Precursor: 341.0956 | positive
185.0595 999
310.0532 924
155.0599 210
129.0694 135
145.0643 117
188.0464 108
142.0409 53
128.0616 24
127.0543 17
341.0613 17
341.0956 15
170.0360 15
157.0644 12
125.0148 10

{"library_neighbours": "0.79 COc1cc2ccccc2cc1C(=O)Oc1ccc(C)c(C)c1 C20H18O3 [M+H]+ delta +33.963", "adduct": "[M+H]+", "formula": "C18H16N2O3S", "rdbe": "12", "smiles": "CNC(=O)c1ccsc1NC(=O)c1cc2ccccc2cc1OC", "instrument": "Orbitrap ID-X", "collision_energy": "stepped or merged NCE 15/20/60"}
